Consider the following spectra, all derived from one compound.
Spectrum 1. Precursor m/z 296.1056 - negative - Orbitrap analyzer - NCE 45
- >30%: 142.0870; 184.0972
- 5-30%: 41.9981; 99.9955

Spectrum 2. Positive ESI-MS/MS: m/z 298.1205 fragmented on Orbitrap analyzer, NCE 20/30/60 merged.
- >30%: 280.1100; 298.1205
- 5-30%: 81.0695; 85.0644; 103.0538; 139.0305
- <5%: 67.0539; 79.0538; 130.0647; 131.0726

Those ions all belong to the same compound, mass 297.1129 from 296.1056 as [M-H]-, 297.1132 from 298.1205 as [M+H]+.
Q: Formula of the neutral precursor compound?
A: C15H20ClNO3
Q: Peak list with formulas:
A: from the [M+H]+ precursor, 280.1100 C15H19ClNO2+, 139.0305 C8H8Cl+, 103.0538 C8H7+, 85.0644 C5H9O+, 81.0695 C6H9+
Q: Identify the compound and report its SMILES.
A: c1ccc(C(O)CN2CCC(CC(=O)O)CC2)cc1Cl
